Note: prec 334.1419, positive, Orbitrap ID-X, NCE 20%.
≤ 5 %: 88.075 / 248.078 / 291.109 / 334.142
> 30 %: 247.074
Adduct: [M]+
Formulas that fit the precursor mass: C19H18N4O2 (-1.6 ppm), C12H15FN10O (+3.0 ppm), C16H27FO2S2 (-3.6 ppm), C13H24Cl2N6 (-4.5 ppm); 29 CHNOPSFCl formulas within 5 ppm
Neutral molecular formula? C19H18N4O2
What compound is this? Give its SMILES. N#Cc1ccc2[nH]c(O)c(-c3ccc(CN4CCOCC4)cn3)c2c1
